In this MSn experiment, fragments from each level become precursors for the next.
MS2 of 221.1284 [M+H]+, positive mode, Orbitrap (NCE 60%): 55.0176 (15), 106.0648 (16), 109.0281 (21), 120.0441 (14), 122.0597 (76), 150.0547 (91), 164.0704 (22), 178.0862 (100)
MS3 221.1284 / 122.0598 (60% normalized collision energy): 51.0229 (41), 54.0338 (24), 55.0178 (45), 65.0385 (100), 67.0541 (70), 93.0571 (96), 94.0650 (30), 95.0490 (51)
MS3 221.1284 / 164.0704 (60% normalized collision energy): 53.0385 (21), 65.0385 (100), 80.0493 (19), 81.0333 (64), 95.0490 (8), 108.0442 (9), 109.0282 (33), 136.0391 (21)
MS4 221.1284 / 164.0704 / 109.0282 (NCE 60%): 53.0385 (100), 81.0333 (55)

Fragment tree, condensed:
C12H17N2O2+, minus C5H9NO gives C7H8NO+
C12H17N2O2+, minus C3H7N gives C9H10NO2+, minus C3H5N gives C6H5O2+
FORMULA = C12H16N2O2
SMILES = c1cc2c(c(N3CCNCC3)c1)OCCO2
NAME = Eltoprazine
